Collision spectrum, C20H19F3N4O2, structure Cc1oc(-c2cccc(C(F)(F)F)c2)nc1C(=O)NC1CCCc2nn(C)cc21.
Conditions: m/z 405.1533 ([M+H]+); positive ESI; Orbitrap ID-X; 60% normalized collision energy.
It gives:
Strong, over 30%: m/z 135.091 [C8H11N2+]
Medium, 5 to 30%: m/z 108.080 [C7H10N+],94.065 [C6H8N+]
Weak, up to 5%: m/z 184.037 [C9H5F3N+],120.068 [C7H8N2+],118.065 [C8H8N+],95.049,93.057,67.054
